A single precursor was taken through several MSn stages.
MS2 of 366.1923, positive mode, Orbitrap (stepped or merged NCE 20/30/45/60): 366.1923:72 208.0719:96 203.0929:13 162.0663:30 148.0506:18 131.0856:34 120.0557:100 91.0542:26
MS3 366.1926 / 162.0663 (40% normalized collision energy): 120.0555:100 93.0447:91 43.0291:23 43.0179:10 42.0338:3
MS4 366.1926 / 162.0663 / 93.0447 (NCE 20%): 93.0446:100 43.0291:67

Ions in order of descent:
C20H24N5O2+, minus C12H16N2O gives C8H8N3O+, minus C3H3NO gives C5H5N2+
What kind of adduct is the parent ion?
[M+H]+
Chemical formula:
C20H23N5O2
Structural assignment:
O=C(c1nc(-c2cnn(C)c2)oc1C)N1CC(CN)C(c2ccccc2)C1
